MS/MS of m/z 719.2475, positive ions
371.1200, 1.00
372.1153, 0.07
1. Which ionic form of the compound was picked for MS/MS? [2M+Na]+
2. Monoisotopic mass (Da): 348.1285
3. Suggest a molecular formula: C18H18F2N2O3
4. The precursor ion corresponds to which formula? C36H36F4N4NaO6+
5. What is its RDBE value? 10
6. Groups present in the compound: amide, benzene ring, piperazine, furan, aryl fluoride
7. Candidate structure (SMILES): CC(C(=O)N1CCN(C(=O)c2ccco2)CC1)c1c(F)cccc1F
8. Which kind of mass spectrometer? Bruker timsTOF Pro 2
9. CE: 40 eV
10. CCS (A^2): 248.3
